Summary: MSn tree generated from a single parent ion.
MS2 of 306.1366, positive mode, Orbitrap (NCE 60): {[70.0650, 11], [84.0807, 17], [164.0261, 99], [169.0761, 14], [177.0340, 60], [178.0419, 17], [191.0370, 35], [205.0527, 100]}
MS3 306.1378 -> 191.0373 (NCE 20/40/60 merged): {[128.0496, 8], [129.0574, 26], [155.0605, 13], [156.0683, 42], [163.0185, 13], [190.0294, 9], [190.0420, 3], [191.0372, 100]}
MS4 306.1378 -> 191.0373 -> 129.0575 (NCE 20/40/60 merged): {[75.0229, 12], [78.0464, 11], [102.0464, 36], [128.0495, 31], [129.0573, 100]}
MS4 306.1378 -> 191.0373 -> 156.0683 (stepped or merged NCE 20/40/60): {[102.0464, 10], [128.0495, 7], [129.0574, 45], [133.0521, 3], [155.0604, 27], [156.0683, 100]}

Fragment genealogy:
C16H21ClN3O+ -(C6H13NO)-> C10H8ClN2+ -(CHClN)-> C9H7N+
C16H21ClN3O+ -(C6H13NO)-> C10H8ClN2+ -(Cl)-> C10H8N2+
Question: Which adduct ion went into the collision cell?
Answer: [M+H]+
Question: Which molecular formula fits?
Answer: C16H20ClN3O
Question: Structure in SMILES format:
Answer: N1(c2ccnc3cc(Cl)ccc23)CCN(CCCO)CC1
Question: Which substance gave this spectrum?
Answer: 3-[4-(7-chloro-4-quinolinyl)-1-piperazinyl]-1-propanol
